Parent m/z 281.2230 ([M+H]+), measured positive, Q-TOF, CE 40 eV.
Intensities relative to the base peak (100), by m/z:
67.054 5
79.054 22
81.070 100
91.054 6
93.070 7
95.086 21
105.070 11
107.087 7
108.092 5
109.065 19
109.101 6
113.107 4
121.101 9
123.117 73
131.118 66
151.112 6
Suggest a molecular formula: C16H28N2O2. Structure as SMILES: CC(C)=CC1C(C(=O)N2CCN(CCO)CC2)C1(C)C.
